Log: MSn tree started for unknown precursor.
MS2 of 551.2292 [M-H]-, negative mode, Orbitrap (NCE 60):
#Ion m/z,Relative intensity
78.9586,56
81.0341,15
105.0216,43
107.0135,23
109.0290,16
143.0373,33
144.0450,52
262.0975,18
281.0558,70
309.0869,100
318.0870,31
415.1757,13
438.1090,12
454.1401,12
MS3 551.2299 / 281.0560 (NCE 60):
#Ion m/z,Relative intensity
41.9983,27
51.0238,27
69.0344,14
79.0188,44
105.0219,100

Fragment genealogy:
C32H31N4O5-, minus C17H22N2O gives C15H9N2O4-
1. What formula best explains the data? C32H32N4O5
2. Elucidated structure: c1(OCCN2CCCC2)ccc2cc(C(=O)Nc3cc(NC(=O)c4ccc5c(c4)OCCO5)ccc3C)ccc2n1
